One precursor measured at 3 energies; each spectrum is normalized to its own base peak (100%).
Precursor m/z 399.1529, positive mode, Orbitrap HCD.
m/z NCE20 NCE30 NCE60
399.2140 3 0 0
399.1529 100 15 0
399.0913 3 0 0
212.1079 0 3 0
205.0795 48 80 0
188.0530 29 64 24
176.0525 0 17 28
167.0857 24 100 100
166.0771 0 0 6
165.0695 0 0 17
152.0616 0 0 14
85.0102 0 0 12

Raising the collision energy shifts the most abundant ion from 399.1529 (C25H23N2OS+) to 167.0857 (C13H11+).
Adduct	[M+H]+
Formula	C25H22N2OS
Smiles	O=C(NCCc1csc(-c2ccccc2)n1)C(c1ccccc1)c1ccccc1
